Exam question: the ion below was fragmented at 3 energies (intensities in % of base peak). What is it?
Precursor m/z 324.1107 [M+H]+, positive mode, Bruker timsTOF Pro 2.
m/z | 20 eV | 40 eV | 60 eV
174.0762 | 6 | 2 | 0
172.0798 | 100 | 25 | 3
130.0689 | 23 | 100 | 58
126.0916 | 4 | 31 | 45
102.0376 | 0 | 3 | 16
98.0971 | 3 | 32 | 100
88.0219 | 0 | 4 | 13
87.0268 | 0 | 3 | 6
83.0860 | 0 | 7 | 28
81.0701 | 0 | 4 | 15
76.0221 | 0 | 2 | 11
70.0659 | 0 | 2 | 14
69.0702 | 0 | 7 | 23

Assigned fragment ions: 130.0689 C6H12NS+, 126.0916 C7H12NO+, 102.0376 C4H8NS+, 98.0971 C6H12N+, 88.0219 C3H6NS+, 83.0860 C6H11+, 81.0701 C6H9+, 76.0221 C2H6NS+
Which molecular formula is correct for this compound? C11H16F3N5OS
Any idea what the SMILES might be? CC1CCCCN1C(=O)CSc1nnnn1CC(F)(F)F
